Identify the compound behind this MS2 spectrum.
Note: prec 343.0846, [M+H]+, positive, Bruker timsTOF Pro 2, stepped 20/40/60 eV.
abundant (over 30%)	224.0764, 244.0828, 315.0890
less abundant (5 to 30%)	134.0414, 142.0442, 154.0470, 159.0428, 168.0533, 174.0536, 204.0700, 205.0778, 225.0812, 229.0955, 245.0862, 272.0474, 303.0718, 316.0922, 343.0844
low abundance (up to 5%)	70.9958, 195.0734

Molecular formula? C14H13F3N4OS
Structure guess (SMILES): O=C1NCCN(Cc2csnn2)C1c1ccccc1C(F)(F)F
